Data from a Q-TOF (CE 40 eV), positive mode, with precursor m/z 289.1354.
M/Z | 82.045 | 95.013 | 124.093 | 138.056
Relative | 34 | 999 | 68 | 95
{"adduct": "[M+H]+", "precursor_ion": "C13H19F2N2O3+", "formula": "C13H18F2N2O3", "rdbe": "5", "smiles": "CCCN(CC(F)F)C(=O)C(C)NC(=O)c1ccoc1"}
